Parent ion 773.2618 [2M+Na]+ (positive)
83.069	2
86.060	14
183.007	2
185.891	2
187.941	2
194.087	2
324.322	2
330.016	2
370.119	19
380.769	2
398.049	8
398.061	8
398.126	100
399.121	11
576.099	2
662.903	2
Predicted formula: C17H21N5O3S. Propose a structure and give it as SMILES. Cc1c(C(=O)NC2CC2)nnn1-c1cccc2c1CCN(S(C)(=O)=O)C2. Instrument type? Bruker timsTOF Pro 2. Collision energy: 60 eV. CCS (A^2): 261.1.
